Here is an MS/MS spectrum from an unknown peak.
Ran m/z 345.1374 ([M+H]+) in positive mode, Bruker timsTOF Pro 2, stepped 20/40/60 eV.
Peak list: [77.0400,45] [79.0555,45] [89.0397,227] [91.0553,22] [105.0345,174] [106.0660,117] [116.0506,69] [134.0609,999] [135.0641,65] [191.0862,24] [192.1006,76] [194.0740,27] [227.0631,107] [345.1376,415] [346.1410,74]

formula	C19H21ClN2O2
smiles	CC1COC(c2ccccc2Cl)CN1C(=O)c1ccc(CN)cc1
